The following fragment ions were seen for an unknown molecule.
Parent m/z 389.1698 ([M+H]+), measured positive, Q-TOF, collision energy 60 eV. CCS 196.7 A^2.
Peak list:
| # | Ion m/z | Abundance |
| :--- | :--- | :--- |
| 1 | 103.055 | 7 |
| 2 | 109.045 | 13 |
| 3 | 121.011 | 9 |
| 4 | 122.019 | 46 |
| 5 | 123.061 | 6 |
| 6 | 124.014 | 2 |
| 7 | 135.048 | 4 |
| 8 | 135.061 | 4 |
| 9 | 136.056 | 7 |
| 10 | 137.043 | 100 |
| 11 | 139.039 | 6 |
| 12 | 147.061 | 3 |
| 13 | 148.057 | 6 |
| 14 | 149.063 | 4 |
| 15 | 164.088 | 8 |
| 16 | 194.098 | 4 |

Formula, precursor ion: C21H26FN2O2S+
Major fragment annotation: 164.088 C10H11FN+, 148.057 C9H7FN+, 136.056 C8H7FN+, 123.061 C8H8F+, 122.019 C7H6S+, 121.011 C7H5S+, 109.045 C7H6F+, 103.055 C8H7+
Based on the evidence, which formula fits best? C21H25FN2O2S
What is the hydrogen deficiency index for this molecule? 10
Structure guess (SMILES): c1cc(CN(C)C(=O)CN2CCOC(c3ccc(F)cc3)C2)ccc1SC
